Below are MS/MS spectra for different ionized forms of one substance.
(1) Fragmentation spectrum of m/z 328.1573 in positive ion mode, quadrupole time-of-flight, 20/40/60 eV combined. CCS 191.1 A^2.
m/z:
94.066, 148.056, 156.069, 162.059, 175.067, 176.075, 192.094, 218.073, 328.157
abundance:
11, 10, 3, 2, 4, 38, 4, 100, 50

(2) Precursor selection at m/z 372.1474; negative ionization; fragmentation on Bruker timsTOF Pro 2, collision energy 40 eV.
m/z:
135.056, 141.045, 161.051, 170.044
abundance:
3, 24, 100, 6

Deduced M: 327.1500 from 328.1573 as [M+H]+, 327.1492 from 372.1474 as [M+HCOO]-.
formula: C17H18FN5O
fragments: from the [M+H]+ precursor, 218.073 C11H9FN3O+, 192.094 C10H11FN3+, 176.075 C10H9FN2+, 175.067 C10H8FN2+, 94.066 C6H8N+
smiles: c1(CNC(=O)NCc2ccn(C)c2)ccc(-n2ccnc2)c(F)c1
